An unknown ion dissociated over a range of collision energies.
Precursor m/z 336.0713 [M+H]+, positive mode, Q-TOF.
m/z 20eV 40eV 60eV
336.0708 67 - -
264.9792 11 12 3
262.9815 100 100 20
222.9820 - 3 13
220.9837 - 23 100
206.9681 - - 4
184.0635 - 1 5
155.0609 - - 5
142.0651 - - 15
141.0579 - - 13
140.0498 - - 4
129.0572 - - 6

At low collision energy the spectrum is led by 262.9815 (C11H8BrN2O+); at high energy, 220.9837 (C10H8BrN+) takes over.
1. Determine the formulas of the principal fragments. 262.9815 C11H8BrN2O+, 220.9837 C10H8BrN+, 142.0651 C10H8N+, 141.0579 C10H7N+
2. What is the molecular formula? C15H18BrN3O
3. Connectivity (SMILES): CCN(CC)C(=O)NCc1cc2cccnc2cc1Br
